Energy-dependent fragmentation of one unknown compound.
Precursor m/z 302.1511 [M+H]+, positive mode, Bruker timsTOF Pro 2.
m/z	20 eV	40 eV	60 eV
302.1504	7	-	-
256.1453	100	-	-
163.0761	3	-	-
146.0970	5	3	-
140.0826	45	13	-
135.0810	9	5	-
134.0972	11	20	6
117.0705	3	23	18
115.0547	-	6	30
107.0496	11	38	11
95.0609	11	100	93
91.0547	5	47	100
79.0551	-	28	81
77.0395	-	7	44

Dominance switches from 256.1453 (C15H18N3O+) to 91.0547 (C7H7+) across the collision energy range.
Fragments: 256.1453 C15H18N3O+; 140.0826 C6H10N3O+; 134.0972 C9H12N+; 117.0705 C9H9+; 115.0547 C9H7+; 107.0496 C7H7O+; 95.0609 C5H7N2+; 91.0547 C7H7+
Formula: C16H19N3O3
Smiles: CCC(NC(=O)Cn1cc(C)cn1)(C(=O)O)c1ccccc1
